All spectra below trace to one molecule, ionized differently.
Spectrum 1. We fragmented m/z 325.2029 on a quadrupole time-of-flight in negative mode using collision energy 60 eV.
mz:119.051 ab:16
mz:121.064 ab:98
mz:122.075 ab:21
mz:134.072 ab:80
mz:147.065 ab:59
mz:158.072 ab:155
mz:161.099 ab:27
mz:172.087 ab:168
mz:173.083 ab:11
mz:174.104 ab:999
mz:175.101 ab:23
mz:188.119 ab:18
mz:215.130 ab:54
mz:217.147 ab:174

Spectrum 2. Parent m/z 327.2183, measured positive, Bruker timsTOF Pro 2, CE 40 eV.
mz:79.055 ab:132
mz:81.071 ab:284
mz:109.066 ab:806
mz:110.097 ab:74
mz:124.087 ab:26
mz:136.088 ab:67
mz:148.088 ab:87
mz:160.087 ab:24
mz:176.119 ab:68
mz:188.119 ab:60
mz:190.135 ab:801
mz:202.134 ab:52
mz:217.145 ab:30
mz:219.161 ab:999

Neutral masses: 326.2102 from 325.2029 as [M-H]-; 326.2110 from 327.2183 as [M+H]+.
Formula	C19H26N4O
Fragments	from the [M-H]- precursor, 217.147 C12H17N4-, 174.104 C10H12N3-, 172.087 C10H10N3-, 158.072 C9H8N3-, 121.064 C8H9O-
Smiles	O=C(C=C1CCCC1)N1CC(c2nc(C3CC3)n[nH]2)C(C2CC2)C1
Name	2-cyclopentylidene-1-[(3R,4R)-3-cyclopropyl-4-(3-cyclopropyl-1H-1,2,4-triazol-5-yl)pyrrolidin-1-yl]ethan-1-one
